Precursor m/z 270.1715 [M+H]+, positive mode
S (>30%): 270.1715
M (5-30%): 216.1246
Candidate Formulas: C15H19N5 (+0.7 ppm), C7H23N7O2S (+3.1 ppm), C12H20FN5O (-3.6 ppm); 4 CHNOPSFCl formulas within 5 ppm
Formula: C15H19N5
Fragments: 216.1246 C11H14N5+
Smiles: n1cnc2nc(N)ccc2c1N(CC1CC1)CC1CC1
Instrument: Orbitrap ID-X
Collision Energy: NCE 20
